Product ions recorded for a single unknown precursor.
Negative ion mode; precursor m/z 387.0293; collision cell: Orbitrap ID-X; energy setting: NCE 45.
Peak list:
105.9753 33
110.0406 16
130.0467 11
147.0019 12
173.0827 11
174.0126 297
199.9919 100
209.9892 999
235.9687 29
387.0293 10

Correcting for [M-H]-, the parent compound comes out at 387.0293 + 1.0073 = 388.0366 Da.
Formula: C15H12ClF3N4OS, -1.7 ppm, RDBE 10 (one of 116 candidates at 5 ppm).
Main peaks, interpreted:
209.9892 C8H5ClN3S-, loss of C7H6F3NO
199.9919 C9H2N3OS-, loss of C6H9ClF3N
With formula C15H12ClF3N4OS, the structure that explains the spectrum is O=C(Nc1cnc(-c2ccc(Cl)s2)nc1)N1CC2CC2(C(F)(F)F)C1.
